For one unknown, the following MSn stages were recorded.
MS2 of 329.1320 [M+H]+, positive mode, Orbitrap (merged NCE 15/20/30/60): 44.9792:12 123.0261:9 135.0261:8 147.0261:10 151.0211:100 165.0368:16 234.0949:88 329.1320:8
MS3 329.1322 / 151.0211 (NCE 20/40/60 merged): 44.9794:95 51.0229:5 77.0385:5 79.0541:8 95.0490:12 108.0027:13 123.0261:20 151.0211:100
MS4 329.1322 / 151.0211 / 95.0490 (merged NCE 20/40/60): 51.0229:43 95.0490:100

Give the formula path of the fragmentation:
C18H21N2O2S+, minus C10H14N2O gives C8H7OS+, minus C2S gives C6H7O+
Question: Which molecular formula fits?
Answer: C18H20N2O2S
Question: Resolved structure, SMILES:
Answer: N1(C(=O)c2ccccc2SC)CCCC(Oc2ccncc2)C1
